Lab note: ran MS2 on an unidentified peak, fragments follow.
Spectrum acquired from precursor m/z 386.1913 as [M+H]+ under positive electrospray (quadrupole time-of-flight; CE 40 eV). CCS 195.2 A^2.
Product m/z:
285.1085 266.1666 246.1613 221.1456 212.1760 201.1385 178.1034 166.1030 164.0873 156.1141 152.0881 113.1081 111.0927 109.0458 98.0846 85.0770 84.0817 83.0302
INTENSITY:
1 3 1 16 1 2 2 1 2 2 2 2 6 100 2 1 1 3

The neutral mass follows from [M+H]+ as 386.1913 - 1.0073 = 385.1840 Da.
Accurate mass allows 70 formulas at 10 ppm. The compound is C18H28FN3O3S (+1.3 ppm, 6 rings plus double bonds).
Main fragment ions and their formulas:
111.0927 C6H11N2+, loss of C12H18FNO3S
109.0458 C7H6F+, loss of C11H23N3O3S; fluorobenzyl
The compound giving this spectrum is N-tert-butyl-2-{4-[(4-fluorophenyl)methanesulfonyl]-1,4-diazepan-1-yl}acetamide, C18H28FN3O3S, SMILES CC(C)(C)NC(=O)CN1CCCN(S(=O)(=O)Cc2ccc(F)cc2)CC1.
